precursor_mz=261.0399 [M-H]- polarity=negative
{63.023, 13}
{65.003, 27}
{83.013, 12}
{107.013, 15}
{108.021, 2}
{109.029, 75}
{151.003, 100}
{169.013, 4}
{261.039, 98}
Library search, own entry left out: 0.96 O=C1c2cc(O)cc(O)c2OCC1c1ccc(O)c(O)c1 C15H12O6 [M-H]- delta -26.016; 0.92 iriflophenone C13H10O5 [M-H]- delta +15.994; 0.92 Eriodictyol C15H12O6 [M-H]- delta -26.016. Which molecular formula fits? C13H10O6. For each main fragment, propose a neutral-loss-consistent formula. 151.003 C7H3O4-, 109.029 C6H5O2-, 107.013 C6H3O2-, 63.023 C5H3-. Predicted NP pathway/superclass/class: Polyketides > Phloroglucinols > Acyl phloroglucinols. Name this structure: Maclurin. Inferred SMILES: O=C(c1ccc(O)c(O)c1)c1c(O)cc(O)cc1O. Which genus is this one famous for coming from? Garcinia. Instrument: Orbitrap ID-X. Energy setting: NCE 20/30/60 merged.
